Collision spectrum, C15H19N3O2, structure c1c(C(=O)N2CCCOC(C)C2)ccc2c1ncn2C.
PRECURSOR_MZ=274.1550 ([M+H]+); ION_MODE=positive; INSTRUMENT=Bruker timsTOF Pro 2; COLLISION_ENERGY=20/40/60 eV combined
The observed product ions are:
```text
274.1554, 100 C15H20N3O2+
132.0684, 36 C8H8N2+
131.0608, 24 C8H7N2+
159.0558, 24 C9H7N2O+
161.0715, 6 C9H9N2O+
188.0823, 5 C10H10N3O+
92.0496, 4 C6H6N+
104.0496, 4 C7H6N+
```
Ion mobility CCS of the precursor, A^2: 170.1
